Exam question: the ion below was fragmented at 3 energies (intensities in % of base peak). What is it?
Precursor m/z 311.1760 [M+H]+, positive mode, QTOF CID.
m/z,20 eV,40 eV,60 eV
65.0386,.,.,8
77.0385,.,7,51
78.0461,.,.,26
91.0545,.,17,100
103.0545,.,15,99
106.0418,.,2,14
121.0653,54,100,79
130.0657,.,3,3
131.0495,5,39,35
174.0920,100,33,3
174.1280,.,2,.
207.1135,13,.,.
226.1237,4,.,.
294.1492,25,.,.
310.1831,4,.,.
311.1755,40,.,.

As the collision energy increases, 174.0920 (C11H12NO+) gives way to 91.0545 (C7H7+) as the dominant ion.
FRAGMENTS	294.1492 C19H20NO2+; 207.1135 C11H15N2O2+; 174.0920 C11H12NO+; 131.0495 C9H7O+; 121.0653 C8H9O+; 106.0418 C7H6O+; 103.0545 C8H7+; 91.0545 C7H7+
FORMULA	C19H22N2O2
SMILES	COc1cccc(CN2CCNC(=O)CC2c2ccccc2)c1
